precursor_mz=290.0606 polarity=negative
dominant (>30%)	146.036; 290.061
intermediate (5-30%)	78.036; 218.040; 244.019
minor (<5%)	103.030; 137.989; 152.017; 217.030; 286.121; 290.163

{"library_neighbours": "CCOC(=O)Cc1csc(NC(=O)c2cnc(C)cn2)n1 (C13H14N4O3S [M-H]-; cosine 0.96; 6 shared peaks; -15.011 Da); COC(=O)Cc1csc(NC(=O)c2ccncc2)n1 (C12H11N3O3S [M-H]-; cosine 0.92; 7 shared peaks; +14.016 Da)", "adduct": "[M-H]-", "formula": "C13H13N3O3S", "fragments": "244.019 C11H6N3O2S-, 218.040 C10H8N3OS-, 137.989 C5H2N2OS-, 78.036 C5H4N-", "neutral_losses": "C2H6O (ethanol) to 244.019", "groups": "ester; amide; pyridine; thiazole", "smiles": "CCOC(=O)Cc1csc(NC(=O)c2ccncc2)n1", "instrument": "Bruker timsTOF Pro 2", "collision_energy": "stepped 20/40/60 eV", "ccs": "169.5"}
